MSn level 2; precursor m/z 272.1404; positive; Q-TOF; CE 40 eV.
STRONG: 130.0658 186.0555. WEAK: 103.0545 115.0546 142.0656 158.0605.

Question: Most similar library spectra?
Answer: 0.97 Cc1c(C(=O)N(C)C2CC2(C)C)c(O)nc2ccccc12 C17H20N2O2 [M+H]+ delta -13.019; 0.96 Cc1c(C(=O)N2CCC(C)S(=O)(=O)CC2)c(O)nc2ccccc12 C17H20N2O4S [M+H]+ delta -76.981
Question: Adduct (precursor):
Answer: [M+H]+
Question: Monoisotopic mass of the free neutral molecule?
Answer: 271.1321
Question: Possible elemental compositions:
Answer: C12H18FN3O3 (-0.4 ppm), C15H17N3O2 (+3.9 ppm), C10H18ClN7 (+7.0 ppm); 19 CHNOPSFCl formulas within 10 ppm
Question: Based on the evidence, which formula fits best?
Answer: C15H17N3O2
Question: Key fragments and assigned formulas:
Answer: 186.0555 C11H8NO2+; 130.0658 C9H8N+
Question: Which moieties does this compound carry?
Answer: amide; secondary amine; benzene ring; pyridine; piperazine
Question: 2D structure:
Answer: Cc1c(C(=O)N2CCNCC2)c(O)nc2ccccc12
